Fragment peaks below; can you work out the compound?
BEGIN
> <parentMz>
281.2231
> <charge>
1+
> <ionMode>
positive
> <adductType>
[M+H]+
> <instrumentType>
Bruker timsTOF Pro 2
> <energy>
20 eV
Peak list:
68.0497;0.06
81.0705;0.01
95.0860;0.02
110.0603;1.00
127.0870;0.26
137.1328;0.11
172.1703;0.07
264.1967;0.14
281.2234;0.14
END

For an [M+H]+ ion, the uncharged species has mass 281.2231 - 1.0073 = 280.2158 Da.
Candidate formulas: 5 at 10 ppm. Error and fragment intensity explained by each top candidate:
C9H28N8S +0.2 ppm, 8%
C13H29FN2O3 -1.4 ppm, 4%
C16H28N2O2 +2.7 ppm, 100%
The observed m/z 137.1328 matches C10H17+, which is contained in C16H28N2O2 and absent from C9H28N8S.
Of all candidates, C16H28N2O2 explains the product ions best (+2.7 ppm, RDBE 4).
Major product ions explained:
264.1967 C16H26NO2+, loss of ammonia (H3N)
172.1703 C10H22NO+, loss of C6H7NO
137.1328 C10H17+, loss of C6H12N2O2
127.0870 C6H11N2O+, loss of C10H18O
110.0603 C6H8NO+, loss of C10H21NO
The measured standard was (1-{[(3,5-dimethyl-1,2-oxazol-4-yl)methyl]amino}-3,3,5-trimethylcyclohexyl)methanol (C16H28N2O2), SMILES Cc1noc(C)c1CNC1(CO)CC(C)CC(C)(C)C1.
